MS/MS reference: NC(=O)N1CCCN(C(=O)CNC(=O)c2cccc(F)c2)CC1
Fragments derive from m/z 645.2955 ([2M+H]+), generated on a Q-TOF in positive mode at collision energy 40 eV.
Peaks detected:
- +++ (30-100%): 101.1075; 127.0869; 323.1513
- ++ (5-30%): 144.1141; 280.1456
- + (0-5%): 305.1411
Collision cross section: 230.9
